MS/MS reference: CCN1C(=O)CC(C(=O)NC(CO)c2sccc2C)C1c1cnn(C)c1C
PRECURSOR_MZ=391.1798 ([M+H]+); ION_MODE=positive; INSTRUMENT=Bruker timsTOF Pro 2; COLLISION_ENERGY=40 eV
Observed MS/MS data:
strong (>30%): 135.0921 113.0423 206.1293 163.0871 141.0372 161.0714 79.0549 234.1241
medium (5-30%): 112.0761 99.0265 152.1188 133.0765 149.0715 77.0392 208.1450 109.0765 178.0984 123.0269 84.0813
